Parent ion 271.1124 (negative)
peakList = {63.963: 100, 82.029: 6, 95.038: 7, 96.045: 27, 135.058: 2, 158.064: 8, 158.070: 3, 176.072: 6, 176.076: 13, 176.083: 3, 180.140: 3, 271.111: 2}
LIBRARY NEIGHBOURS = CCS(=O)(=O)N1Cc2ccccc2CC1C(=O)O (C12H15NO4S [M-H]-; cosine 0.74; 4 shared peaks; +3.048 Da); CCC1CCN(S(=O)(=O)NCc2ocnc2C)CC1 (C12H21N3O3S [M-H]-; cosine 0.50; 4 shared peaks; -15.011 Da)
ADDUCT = [M-H]-
FORMULA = C12H20N2O3S
FRAGMENTS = 176.076 C7H14NO2S-; 158.064 C7H12NOS-; 96.045 C5H6NO-; 95.038 C5H5NO-; 82.029 C4H4NO-; 63.963 O2S-
SMILES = Cc1noc(C)c1S(=O)(=O)NC1CCC(C)CC1
INSTRUMENT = Bruker timsTOF Pro 2
COLLISION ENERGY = 40 eV
CCS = 161.1
